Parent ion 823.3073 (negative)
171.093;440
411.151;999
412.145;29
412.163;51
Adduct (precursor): [2M-H]-
From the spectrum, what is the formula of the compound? C21H24N4O3S
Structure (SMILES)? N(C)(C)S(=O)(=O)c1ccc(C)c(NC(=O)c2cnn(-c3cccc(C)c3)c2C)c1
MS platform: Bruker timsTOF Pro 2
Collision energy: 60 eV
